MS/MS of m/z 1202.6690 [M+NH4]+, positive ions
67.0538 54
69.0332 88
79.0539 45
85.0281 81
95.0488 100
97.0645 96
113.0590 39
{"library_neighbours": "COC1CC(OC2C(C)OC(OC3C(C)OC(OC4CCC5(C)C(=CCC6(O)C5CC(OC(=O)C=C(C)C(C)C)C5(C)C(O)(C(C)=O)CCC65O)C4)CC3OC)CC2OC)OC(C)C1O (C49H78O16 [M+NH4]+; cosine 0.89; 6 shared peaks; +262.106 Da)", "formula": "C60H96O23", "fragments": "97.0645 C6H9O+, 95.0488 C6H7O+, 85.0281 C4H5O2+, 79.0539 C6H7+, 69.0332 C4H5O+, 67.0538 C5H7+", "class": "Steroids and steroid derivatives / Steroidal glycosides", "groups": "ester, ketone, alcohol, methoxy, glycoside, steroid-type tetracycle", "smiles": "C1(C)OC(OC2CCC3(C)C(=CCC4C3CC(OC(=O)C(C)=CC)C3(C)C(C(C)=O)CCC43O)C2)CC(OC)C1OC1CC(OC)C(OC2OC(C)C(OC3CC(OC)C(OC4OC(CO)C(O)C(O)C4O)C(C)O3)C(OC)C2O)C(C)O1", "name": "Hoodigoside G", "reported_from": "Hoodia gordonii", "instrument": "Orbitrap ID-X", "collision_energy": "60% (normalized)"}
